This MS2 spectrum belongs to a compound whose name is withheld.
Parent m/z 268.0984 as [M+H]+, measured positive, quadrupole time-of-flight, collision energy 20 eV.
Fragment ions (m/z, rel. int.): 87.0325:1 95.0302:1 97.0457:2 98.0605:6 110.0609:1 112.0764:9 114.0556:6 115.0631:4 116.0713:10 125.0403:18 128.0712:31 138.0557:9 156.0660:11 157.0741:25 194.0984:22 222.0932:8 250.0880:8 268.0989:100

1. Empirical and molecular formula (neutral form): C13H14FNO4
2. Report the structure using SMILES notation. O=C(O)C1CCN(C(=O)COc2cccc(F)c2)C1
